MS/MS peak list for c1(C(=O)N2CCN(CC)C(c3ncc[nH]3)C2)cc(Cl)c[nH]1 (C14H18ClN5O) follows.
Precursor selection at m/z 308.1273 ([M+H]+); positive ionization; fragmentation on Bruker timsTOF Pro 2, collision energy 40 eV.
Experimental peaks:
- abundant, above 30% of base peak: 113.1077 [C6H13N2+]
- less abundant, 5-30%: 69.0449 [C3H5N2+] 84.0684 [C4H8N2+] 84.0808 [C5H10N+] 111.0919 [C6H11N2+] 112.0996 [C6H12N2+]
- low abundance, below 5%: 127.9900 [C5H3ClNO+] 240.0909 [C11H15ClN3O+]
CCS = 170.9
